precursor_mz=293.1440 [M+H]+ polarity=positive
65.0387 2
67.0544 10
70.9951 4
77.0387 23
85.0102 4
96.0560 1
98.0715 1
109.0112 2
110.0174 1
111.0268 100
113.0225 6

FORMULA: C14H20N4OS
SMILES: CCn1cnnc1C1CN(Cc2sccc2C)CCO1
NAME: 2-(4-ethyl-4H-1,2,4-triazol-3-yl)-4-[(3-methylthiophen-2-yl)methyl]morpholine
INSTRUMENT: Bruker timsTOF Pro 2
COLLISION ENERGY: 60 eV
CCS: 163.8
